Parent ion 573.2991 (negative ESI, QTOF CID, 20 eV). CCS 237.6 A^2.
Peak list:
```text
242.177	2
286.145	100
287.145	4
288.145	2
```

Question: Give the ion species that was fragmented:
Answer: [2M-H]-
Question: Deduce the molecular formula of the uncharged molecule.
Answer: C17H21NO3
Question: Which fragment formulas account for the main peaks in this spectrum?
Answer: 286.145 C17H20NO3-
Question: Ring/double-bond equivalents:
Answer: 8
